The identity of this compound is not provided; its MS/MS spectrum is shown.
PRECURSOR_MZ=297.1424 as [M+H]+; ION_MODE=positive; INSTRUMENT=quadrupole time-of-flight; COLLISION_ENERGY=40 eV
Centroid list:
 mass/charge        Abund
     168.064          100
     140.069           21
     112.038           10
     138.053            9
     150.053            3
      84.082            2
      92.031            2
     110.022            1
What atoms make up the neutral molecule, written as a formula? C12H19F3N2O3
Tentative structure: CC1(O)CCN(C(=O)C2COCCN2CC(F)(F)F)C1
